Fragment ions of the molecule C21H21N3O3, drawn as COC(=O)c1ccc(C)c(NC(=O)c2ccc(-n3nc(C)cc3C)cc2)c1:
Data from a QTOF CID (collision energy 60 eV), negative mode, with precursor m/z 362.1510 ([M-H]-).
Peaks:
91.0435=32 [C6H5N-]  95.0615=821 [C5H7N2-]  129.0589=55 [C9H7N-]  131.0377=999 [C8H5NO-]  156.0688=448  169.0766=27 [C11H9N2-]  171.0920=187 [C11H11N2-]  172.1015=21 [C11H12N2-]  229.0766=34  270.1010=27  284.1198=343 [C19H14N3-]  285.1267=470
Ion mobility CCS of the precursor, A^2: 202.6
